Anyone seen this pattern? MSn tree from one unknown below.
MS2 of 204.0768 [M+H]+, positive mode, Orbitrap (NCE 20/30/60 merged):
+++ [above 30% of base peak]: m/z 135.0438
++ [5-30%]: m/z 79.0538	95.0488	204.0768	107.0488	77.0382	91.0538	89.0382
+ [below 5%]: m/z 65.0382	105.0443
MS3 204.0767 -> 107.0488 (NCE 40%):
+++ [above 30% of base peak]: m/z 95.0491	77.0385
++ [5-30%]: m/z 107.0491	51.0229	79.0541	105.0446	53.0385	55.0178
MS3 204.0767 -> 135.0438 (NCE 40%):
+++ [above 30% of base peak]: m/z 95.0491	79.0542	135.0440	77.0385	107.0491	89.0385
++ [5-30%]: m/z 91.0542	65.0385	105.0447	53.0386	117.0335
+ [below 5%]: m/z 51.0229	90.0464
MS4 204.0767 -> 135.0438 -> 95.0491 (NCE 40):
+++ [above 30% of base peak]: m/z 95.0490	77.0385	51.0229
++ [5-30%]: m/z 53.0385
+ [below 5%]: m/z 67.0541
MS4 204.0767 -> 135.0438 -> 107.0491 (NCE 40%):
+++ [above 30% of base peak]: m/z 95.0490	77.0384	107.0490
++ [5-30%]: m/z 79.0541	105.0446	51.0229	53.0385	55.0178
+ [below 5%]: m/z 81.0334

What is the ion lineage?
C10H10N3O2+ -(C3H3N3O)-> C7H7O+
C10H10N3O2+ -(C2H3N3)-> C8H7O2+ -(C2O)-> C6H7O+
C10H10N3O2+ -(C2H3N3)-> C8H7O2+ -(CO)-> C7H7O+
FORMULA: C10H9N3O2
SMILES: O=C(O)c1cccc(Cn2cncn2)c1
